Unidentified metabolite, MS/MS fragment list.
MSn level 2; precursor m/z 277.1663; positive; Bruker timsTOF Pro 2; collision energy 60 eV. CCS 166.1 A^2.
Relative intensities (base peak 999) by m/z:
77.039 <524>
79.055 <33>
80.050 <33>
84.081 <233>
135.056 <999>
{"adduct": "[M+H]+", "neutral_mass": "276.1586", "precursor_ion": "C14H21N4O2+", "fragments": "135.056 C7H7N2O+, 84.081 C5H10N+, 80.050 C5H6N+, 79.055 C6H7+, 77.039 C6H5+", "diagnostic_ions": "84.081 = tetrahydropyridinium (piperidine type)", "formula": "C14H20N4O2", "rdbe": "7", "groups": "amide; piperidine; pyrazole", "smiles": "NC(=O)CC1CCCCN1C(=O)c1cc(C2CC2)[nH]n1"}
